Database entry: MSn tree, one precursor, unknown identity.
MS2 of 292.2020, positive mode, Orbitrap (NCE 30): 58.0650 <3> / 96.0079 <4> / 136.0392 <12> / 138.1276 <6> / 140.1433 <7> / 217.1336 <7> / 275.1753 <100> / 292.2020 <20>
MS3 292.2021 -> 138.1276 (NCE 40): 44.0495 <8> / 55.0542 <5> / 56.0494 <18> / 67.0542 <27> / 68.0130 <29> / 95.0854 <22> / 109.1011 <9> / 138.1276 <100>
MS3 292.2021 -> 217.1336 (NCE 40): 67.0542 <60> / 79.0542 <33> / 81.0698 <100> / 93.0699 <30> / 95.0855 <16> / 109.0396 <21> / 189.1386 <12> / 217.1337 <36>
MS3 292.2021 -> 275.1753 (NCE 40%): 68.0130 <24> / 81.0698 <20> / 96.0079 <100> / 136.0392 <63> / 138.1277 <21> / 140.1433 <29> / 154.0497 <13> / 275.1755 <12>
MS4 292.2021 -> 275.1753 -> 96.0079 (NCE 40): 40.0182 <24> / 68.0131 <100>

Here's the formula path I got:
C16H26N3O2+ -(C7H10N2O2)-> C9H16N+
C16H26N3O2+ -(C3H9NO)-> C13H17N2O+
C16H26N3O2+ -(H3N)-> C16H23N2O2+ -(C12H21N)-> C4H2NO2+
Q: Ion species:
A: [M+H]+
Q: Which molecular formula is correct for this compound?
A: C16H25N3O2
Q: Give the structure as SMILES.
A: CC(C)(N)c1nocc1C(=O)N1CCC2(CCCCC2)C1
